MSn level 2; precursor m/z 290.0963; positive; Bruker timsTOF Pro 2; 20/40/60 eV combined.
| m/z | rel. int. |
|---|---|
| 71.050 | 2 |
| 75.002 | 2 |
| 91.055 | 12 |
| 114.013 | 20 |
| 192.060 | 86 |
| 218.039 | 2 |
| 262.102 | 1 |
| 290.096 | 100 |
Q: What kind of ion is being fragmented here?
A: [M+H]+
Q: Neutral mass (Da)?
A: 289.0885
Q: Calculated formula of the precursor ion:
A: C14H16N3O2S+
Q: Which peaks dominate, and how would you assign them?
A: 192.060 C9H10N3S+; 114.013 C3H4N3S+; 91.055 C7H7+
Q: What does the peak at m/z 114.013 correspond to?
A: C3H4N3S+
Q: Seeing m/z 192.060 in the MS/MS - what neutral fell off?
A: C5H6O2
Q: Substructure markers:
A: 91.055 = benzyl/tropylium
Q: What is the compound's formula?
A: C14H15N3O2S
Q: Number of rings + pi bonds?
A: 9
Q: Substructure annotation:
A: amide, benzene ring
Q: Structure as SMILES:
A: O=C(Nc1nnc(Cc2ccccc2)s1)C1CCCO1
